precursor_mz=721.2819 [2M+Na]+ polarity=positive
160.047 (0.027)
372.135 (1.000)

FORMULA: C17H23N3O3S
FRAGMENTS: 372.135 C17H23N3NaO3S+
INSTRUMENT: Bruker timsTOF Pro 2
COLLISION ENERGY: 60 eV
CCS: 266.8
